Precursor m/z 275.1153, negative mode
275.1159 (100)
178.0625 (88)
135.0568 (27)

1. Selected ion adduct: [M-H]-
2. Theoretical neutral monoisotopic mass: 276.1222
3. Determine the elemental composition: C13H16N4O3
4. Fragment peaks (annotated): 178.0625 C8H8N3O2-; 135.0568 C7H7N2O-
5. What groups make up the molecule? amide, lactam, pyrimidine
6. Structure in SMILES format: C1C(NC(=O)c2cc(=O)[nH]c(C3CC3)n2)CC(=O)N1C
7. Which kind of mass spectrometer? Bruker timsTOF Pro 2
8. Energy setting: 20 eV
9. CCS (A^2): 173.2
